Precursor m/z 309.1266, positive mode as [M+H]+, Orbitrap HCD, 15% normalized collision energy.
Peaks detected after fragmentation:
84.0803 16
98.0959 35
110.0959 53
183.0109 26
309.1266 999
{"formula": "C15H20N2O3S", "smiles": "c1cc(S(=O)(=O)N2CC(N3CCCC3)C2)cc2c1OCC2"}
